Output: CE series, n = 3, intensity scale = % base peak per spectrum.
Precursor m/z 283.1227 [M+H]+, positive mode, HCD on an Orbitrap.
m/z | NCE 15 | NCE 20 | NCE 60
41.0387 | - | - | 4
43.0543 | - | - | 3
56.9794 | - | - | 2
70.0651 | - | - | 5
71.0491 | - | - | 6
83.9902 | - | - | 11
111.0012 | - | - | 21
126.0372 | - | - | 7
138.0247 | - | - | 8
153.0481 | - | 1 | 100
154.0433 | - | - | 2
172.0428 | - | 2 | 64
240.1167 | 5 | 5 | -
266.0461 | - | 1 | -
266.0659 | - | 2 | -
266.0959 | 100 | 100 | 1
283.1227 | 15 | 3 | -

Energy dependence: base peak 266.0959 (C12H16N3O2S+) at low CE -> 153.0481 (C7H9N2S+) at high CE.
FRAGMENTS: 266.0959 C12H16N3O2S+; 153.0481 C7H9N2S+; 111.0012 C4H3N2S+; 83.9902 C3H2NS+
FORMULA: C12H18N4O2S
SMILES: CC(C)c1nc(C(=O)NC2CCN(C(N)=O)C2)cs1
